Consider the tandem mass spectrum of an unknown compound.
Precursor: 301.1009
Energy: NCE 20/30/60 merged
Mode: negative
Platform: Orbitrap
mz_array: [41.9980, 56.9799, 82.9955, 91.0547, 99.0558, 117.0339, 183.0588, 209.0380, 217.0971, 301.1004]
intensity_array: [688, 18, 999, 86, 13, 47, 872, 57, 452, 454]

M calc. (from [M-H]-): 301.1009 + 1.0073 = 302.1082 Da
With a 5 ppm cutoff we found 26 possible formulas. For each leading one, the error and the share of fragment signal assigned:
C16H18N2O2S -2.4 ppm, 100%
C9H15FN8OS +2.7 ppm, 84%
C7H20FN6O2PS -2.8 ppm, 100%
Tie-break: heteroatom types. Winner C16H18N2O2S (-2.4 ppm, RDBE 9); runner-up C7H20FN6O2PS needs more element kinds.
My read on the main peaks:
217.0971 C12H13N2O2-, loss of C4H4S
209.0380 C9H9N2O2S-, loss of toluene (C7H8)
183.0588 C8H11N2OS-, loss of C8H6O
117.0339 C8H5O-, loss of C8H12N2OS
91.0547 C7H7-, loss of C9H10N2O2S
82.9955 C4H3S-, loss of C12H14N2O2
41.9980 CNO-, loss of C15H17NOS; cyanate
Cleaved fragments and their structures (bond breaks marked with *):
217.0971 *C(=O)NCCCNC(=O)Cc1ccccc1
209.0380 *C(=O)NCCCNC(=O)c1cccs1
183.0588 *NCCCNC(=O)c1cccs1
117.0339 *C(=O)Cc1ccccc1
All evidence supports C16H18N2O2S with the connectivity O=C(Cc1ccccc1)NCCCNC(=O)c1cccs1.
